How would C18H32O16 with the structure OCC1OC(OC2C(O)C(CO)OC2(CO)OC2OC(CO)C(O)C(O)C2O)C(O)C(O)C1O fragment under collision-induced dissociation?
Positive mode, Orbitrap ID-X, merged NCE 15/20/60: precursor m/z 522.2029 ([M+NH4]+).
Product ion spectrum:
55.018	12
57.033	10
61.028	5
69.033	37
71.049	2
73.028	5
81.033	5
85.028	70
97.028	29
99.044	8
101.023	6
109.028	8
115.039	3
127.039	65
145.050	100
163.060	22
259.082	4
289.093	6
325.114	9
